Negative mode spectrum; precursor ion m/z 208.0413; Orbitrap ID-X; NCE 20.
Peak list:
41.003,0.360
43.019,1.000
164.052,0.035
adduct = [M-H]-
formula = C10H8FNO3
fragments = 164.052 C9H7FNO-; 43.019 C2H3O-; 41.003 C2HO-
groups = carboxylic acid, benzene ring, aryl fluoride
smiles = c1cc(F)ccc1C1=NOC(C(=O)O)C1
